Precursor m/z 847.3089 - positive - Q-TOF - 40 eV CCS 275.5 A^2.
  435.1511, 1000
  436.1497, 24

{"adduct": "[2M+Na]+", "formula": "C20H23F3N2O4"}
